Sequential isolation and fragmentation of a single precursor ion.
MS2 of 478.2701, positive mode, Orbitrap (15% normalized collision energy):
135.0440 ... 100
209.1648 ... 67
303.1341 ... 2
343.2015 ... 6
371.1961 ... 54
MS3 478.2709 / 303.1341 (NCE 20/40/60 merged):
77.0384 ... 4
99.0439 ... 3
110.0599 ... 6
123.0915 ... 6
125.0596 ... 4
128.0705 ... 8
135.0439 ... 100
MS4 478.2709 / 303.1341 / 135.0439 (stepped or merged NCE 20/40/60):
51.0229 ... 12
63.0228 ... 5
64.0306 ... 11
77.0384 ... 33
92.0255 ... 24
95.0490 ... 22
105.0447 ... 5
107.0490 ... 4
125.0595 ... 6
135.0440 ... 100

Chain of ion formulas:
C28H36N3O4+, minus C12H17N gives C16H19N2O4+, minus C8H12N2O2 gives C8H7O2+
{"adduct": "[M+H]+", "formula": "C28H35N3O4", "name": "1-ACETYL-N-BENZYL-4-(N-CYCLOPENTYL4-METHOXYBENZAMIDO)PIPERIDINE-4-CARBOXAMIDE", "smiles": "COc1ccc(C(=O)N(C2CCCC2)C2(C(=O)NCc3ccccc3)CCN(C(C)=O)CC2)cc1"}
